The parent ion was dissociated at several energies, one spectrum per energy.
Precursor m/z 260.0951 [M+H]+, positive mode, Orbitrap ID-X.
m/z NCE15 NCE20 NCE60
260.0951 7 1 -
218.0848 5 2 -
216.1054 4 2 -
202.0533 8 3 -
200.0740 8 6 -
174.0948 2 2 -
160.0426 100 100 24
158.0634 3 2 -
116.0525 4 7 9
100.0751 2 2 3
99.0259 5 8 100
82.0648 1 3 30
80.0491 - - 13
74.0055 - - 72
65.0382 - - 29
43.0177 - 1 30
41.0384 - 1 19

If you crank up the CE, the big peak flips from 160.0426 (C6H10NO2S+) to 99.0259 (C5H7S+).
1. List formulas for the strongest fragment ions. 160.0426 C6H10NO2S+, 99.0259 C5H7S+, 82.0648 C5H8N+, 80.0491 C5H6N+, 65.0382 C5H5+, 43.0177 C2H3O+, 41.0384 C3H5+
2. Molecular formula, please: C11H17NO4S
3. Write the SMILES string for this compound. C=CCOC(=O)N1CC(SC(C)=O)CC1CO
